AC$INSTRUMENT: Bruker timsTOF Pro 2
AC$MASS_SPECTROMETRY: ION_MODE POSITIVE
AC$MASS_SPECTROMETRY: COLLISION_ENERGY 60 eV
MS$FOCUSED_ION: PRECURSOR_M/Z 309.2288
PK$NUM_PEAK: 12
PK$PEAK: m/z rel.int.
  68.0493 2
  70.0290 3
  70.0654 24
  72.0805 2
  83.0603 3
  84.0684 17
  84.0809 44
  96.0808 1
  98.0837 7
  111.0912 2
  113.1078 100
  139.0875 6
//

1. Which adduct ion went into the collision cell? [M+H]+
2. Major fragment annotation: 139.0875 C7H11N2O+; 113.1078 C6H13N2+; 98.0837 C5H10N2+; 84.0809 C5H10N+; 84.0684 C4H8N2+; 83.0603 C4H7N2+; 70.0654 C4H8N+
3. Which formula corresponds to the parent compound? C16H28N4O2
4. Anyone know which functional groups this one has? amide, tertiary amine, urea, piperazine
5. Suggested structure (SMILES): N(C(=O)C(C)N1CCN(C(=O)NCC=C)CC1)C1CCCC1
6. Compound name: 4-[1-(cyclopentylcarbamoyl)ethyl]-N-(prop-2-en-1-yl)piperazine-1-carboxamide
